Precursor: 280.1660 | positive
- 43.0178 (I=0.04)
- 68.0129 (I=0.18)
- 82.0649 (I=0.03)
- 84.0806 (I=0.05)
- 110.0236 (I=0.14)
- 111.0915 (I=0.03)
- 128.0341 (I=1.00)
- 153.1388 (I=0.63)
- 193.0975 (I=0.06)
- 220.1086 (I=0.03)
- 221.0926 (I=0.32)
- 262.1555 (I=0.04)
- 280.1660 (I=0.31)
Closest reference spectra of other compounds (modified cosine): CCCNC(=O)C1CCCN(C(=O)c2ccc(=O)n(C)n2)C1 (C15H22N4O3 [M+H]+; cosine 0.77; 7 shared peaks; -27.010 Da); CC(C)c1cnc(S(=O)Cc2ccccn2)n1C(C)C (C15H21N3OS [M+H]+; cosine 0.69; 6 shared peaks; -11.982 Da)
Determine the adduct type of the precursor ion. [M+H]+
neutral_monoisotopic_mass: 279.1583
Which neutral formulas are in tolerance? C14H21N3O3 (+1.5 ppm), C11H22FN3O4 (-2.5 ppm), C12H26NO4P (-4.4 ppm); 5 CHNOPSFCl formulas within 5 ppm
What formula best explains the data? C14H21N3O3
Give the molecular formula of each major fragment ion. 221.0926 C11H13N2O3+, 153.1388 C9H17N2+, 68.0129 C3H2NO+
IHD? 6
Structure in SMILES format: CCCNC(=O)C1CCCN(C(=O)c2ncoc2C)C1
Instrument: Orbitrap ID-X
Collision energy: stepped or merged NCE 20/30/60
